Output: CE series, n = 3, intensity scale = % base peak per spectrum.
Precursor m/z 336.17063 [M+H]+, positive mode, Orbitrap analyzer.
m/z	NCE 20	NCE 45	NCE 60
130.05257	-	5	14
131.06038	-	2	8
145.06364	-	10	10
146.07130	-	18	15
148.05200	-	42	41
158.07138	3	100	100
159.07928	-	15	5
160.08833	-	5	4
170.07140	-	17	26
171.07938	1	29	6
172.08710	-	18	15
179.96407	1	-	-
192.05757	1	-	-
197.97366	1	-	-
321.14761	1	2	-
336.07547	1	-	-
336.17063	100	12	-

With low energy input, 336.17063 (C20H22N3O2+) is the prominent product ion; with high energy input, 158.07138 (C9H8N3+) is.
1. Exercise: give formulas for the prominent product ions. 172.08710 C10H10N3+, 170.07140 C10H8N3+, 159.07928 C9H9N3+, 158.07138 C9H8N3+, 148.05200 C9H8O2+, 146.07130 C8H8N3+, 145.06364 C8H7N3+, 130.05257 C8H6N2+
2. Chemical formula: C20H21N3O2
3. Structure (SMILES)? COc1cccc(C2CCN(c3ncnc4ccccc34)C2)c1OC
